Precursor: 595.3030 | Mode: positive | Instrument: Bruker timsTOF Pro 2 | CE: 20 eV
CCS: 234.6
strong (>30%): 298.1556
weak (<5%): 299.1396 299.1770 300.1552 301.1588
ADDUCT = [2M+H]+
FORMULA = C17H19N3O2
